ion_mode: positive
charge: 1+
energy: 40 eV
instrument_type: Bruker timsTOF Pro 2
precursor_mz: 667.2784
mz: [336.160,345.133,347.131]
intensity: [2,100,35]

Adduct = [2M+Na]+
Formula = C17H23ClN2O2
